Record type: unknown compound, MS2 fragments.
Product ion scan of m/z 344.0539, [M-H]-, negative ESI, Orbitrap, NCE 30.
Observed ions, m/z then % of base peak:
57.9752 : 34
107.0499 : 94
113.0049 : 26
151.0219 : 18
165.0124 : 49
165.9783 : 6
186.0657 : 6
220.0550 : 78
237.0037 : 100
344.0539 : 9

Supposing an [M-H]- ion, M works out to 344.0539 + 1.0073 = 345.0612 Da.
Exam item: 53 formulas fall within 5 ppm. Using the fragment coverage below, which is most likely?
C11H18F2NO5PS +0.1 ppm, 98%
C13H16FN3O3S2 -1.6 ppm, 100%
C10H14F3N3O5S +1.6 ppm, 98%
C16H15N3O2S2 +1.8 ppm, 100%
C11H10F3N7OS -2.3 ppm, 98%
Rather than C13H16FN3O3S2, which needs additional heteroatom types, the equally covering C16H15N3O2S2 is selected (+1.8 ppm, RDBE 11).
Main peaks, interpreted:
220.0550 C10H10N3OS-, loss of C6H4OS
113.0049 C3H3N3S-, loss of C13H11O2S
107.0499 C7H7O-, loss of C9H7N3OS2
These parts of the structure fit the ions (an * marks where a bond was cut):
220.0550 *Nc1nnc(COc2ccc(C)cc2)s1
113.0049 *Cc1nnc(N*)s1
107.0499 *Oc1ccc(C)cc1
It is N-{5-[(4-methylphenoxy)methyl]-1,3,4-thiadiazol-2-yl}-2-(2-thienyl)acetamide, C16H15N3O2S2; SMILES string Cc1ccc(OCc2nnc(NC(=O)Cc3cccs3)s2)cc1.
